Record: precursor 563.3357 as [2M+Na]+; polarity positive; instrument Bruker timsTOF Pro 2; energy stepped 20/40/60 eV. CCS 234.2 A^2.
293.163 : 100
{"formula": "C17H22N2O"}
